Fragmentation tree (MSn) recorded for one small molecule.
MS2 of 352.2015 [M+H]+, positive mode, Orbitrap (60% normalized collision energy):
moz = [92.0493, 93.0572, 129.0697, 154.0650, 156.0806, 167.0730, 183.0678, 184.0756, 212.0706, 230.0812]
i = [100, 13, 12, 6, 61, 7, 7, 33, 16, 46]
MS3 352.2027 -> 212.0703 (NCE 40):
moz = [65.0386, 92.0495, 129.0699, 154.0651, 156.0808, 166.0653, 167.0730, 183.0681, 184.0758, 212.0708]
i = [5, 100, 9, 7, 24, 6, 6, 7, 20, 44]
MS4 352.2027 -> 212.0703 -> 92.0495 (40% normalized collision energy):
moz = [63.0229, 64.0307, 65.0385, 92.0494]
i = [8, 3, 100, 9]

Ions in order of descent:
C21H26N3O2+ -(C8H16N2)-> C13H10NO2+ -(C7H4O2)-> C6H6N+
FORMULA	C21H25N3O2
SMILES	O=C(c1cccc(OCc2cccnc2)c1)N1CCC2CNCC2CC1
